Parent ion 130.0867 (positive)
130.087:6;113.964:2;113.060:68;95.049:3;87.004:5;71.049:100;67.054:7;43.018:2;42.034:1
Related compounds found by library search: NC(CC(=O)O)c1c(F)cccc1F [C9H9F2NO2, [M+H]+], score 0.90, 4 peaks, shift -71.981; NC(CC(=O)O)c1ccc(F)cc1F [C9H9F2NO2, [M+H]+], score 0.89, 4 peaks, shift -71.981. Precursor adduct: [M+H]+. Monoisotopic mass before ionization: 129.0790. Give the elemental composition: C6H11NO2. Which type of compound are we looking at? Carboxylic acids and derivatives / Amino acids, peptides, and analogues. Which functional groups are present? carboxylic acid; primary amine. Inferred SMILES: C=CC(N)CCC(=O)O. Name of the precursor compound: vigabatrin. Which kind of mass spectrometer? Orbitrap ID-X. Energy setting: NCE 15.
